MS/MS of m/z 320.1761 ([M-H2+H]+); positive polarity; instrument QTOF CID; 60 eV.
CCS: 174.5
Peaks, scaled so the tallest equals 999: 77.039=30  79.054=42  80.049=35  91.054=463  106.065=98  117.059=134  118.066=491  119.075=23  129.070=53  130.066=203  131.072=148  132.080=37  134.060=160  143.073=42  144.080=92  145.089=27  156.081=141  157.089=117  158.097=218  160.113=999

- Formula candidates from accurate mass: C20H23N3O (+1.1 ppm), C15H29FNO3P (-7.6 ppm), C13H28N3O4P (+8.5 ppm), C17H27N3OS (-9.4 ppm); 17 CHNOPSFCl formulas within 10 ppm
- Assigned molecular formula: C20H23N3O
- Assign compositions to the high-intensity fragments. 160.113 C11H14N+; 158.097 C11H12N+; 156.081 C11H10N+; 134.060 C8H8NO+; 131.072 C9H9N+; 130.066 C9H8N+; 118.066 C8H8N+; 91.054 C7H7+
- What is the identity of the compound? 3-{[(6R)-2,8-diazatricyclo[8.4.0.0,2,6]tetradeca-1(14),10,12-trien-8-yl]methyl}benzamide
- Report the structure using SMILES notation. NC(=O)c1cccc(CN2Cc3ccccc3N3CCCC3C2)c1
